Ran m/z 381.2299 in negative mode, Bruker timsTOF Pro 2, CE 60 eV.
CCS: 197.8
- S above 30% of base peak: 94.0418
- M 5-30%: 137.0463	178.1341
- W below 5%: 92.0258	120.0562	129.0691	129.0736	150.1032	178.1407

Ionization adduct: [M-H]-
Formula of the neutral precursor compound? C22H30N4O2
Elucidated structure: CC(C)(C)C1CCNc2c(C(=O)NCC3(c4ccccc4)CC(O)C3)cnn21
